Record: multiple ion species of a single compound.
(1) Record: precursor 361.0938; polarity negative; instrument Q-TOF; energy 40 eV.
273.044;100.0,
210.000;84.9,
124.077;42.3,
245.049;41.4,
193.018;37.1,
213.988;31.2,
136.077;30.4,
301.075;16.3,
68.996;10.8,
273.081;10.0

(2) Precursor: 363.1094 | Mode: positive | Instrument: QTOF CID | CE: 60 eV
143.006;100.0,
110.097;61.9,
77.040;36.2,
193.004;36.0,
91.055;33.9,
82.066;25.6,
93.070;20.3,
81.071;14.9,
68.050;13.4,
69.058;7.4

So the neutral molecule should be 362.1011 from 361.0938 as [M-H]-; 362.1021 from 363.1094 as [M+H]+.
Formula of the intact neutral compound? C16H18ClF3N2O2. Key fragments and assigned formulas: from the [M+H]+ precursor, 193.004 C8H5ClF3+; 110.097 C7H12N+; 91.055 C7H7+; 82.066 C5H8N+; 81.071 C6H9+. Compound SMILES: O=C(NC(c1ccc(Cl)cc1)C(F)(F)F)N1CCC2CCC(O)C21.
